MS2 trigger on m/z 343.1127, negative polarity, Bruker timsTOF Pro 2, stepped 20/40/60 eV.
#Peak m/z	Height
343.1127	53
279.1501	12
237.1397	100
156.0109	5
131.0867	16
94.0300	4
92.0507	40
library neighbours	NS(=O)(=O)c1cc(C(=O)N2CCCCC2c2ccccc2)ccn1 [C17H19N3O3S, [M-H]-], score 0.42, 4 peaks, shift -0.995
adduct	[M-H]-
candidate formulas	C11H20N8OS2 (-0.5 ppm), C18H20N2O3S (+1.5 ppm), C16H17FN6S (-5.7 ppm), C10H18F6N2O4 (+8.4 ppm), C13H18F2N6OS (-9.0 ppm); 82 CHNOPSFCl formulas within 10 ppm
formula	C18H20N2O3S
name	N-[(1-phenylcyclobutyl)methyl]-2-(pyridine-2-sulfonyl)acetamide
smiles	O=C(CS(=O)(=O)c1ccccn1)NCC1(c2ccccc2)CCC1
